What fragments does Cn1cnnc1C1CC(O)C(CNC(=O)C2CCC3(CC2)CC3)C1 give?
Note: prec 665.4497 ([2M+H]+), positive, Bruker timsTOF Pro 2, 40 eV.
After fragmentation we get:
strong (>30%): 333.229 [C18H29N4O2+]
medium (5-30%): 197.140 [C9H17N4O+] 315.218 [C18H27N4O+]
weak (<5%): 179.130 [C9H15N4+]
Collision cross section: 263.3
